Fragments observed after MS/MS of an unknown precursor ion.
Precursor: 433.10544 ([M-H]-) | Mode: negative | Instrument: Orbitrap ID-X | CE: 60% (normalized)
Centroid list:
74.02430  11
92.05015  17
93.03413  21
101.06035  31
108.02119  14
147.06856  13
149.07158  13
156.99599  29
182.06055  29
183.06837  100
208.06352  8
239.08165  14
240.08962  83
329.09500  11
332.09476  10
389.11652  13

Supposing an [M-H]- ion, M works out to 433.10544 + 1.0073 = 434.1127 Da.
How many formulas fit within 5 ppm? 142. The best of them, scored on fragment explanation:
C15H16FN10O3P -0.3 ppm, 97%
C17H19F4N4O3P -0.9 ppm, 97%
C18H21F3N2O5S +0.9 ppm, 97%
C20H22N2O7S -4.7 ppm, 100%
Highest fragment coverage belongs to C20H22N2O7S, which deviates by -4.7 ppm and has RDBE 11.
Annotated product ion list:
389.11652 C19H21N2O5S-, loss of carbon dioxide (CO2)
329.09500 C17H17N2O3S-, loss of C3H4O4
156.99599 C6H5O3S-, loss of C14H16N2O4
149.07158 C8H9N2O-, loss of C12H12O6S
101.06035 C5H9O2-, loss of C15H12N2O5S
93.03413 C6H5O-, loss of C14H16N2O6S
92.05015 C6H6N-, loss of C14H15NO7S
Candidate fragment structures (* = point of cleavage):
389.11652 *CNC(=O)c1ccccc1NS(=O)(=O)c1ccc(OC(=O)C(C)(C)C)cc1
156.99599 *Oc1ccc(S(*)(=O)=O)cc1
149.07158 *CNC(=O)c1ccccc1N*
101.06035 *OC(=O)C(C)(C)C
So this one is Sivelestat, C20H22N2O7S, with SMILES CC(C)(C)C(=O)Oc1ccc(S(=O)(=O)Nc2ccccc2C(=O)NCC(=O)O)cc1.
